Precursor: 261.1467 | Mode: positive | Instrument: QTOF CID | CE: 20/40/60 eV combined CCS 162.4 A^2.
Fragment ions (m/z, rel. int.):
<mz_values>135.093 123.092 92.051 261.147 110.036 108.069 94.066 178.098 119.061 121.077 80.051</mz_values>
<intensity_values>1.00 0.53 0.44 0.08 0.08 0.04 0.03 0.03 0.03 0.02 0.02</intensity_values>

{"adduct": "[M+H]+", "formula": "C12H16N6O", "smiles": "CN(C)c1ncccc1CNC(=O)Nc1cn[nH]c1"}
